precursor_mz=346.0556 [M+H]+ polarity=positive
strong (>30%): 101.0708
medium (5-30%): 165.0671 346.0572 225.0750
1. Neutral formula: C16H16BrN3O
2. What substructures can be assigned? amide; tertiary amine; benzene ring; pyridine; aryl bromide
3. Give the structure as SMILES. CN1CCc2c(cccc2NC(=O)c2ncccc2Br)C1
4. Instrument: Bruker timsTOF Pro 2
5. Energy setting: 20 eV
6. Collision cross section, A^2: 188.6
